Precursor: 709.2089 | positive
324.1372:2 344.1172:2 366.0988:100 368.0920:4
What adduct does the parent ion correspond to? [2M+Na]+. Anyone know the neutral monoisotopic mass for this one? 343.1090. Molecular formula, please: C15H21NO6S. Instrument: Bruker timsTOF Pro 2. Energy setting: 40 eV. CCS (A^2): 242.9.
